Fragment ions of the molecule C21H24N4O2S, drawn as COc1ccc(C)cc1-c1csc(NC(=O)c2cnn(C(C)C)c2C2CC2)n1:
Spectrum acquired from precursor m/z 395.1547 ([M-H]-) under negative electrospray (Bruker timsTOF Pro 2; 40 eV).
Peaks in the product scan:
mass/charge	INTENSITY	Ion
107.062	0.03	C6H7N2-
149.109	0.08	C9H13N2-
162.015	0.05
171.056	0.03
175.062	0.05
187.034	0.23	C10H7N2S-
217.110	1.00
219.060	0.11	C11H11N2OS-
353.107	0.03	C18H17N4O2S-
395.155	0.09	C21H23N4O2S-
CCS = 208.9
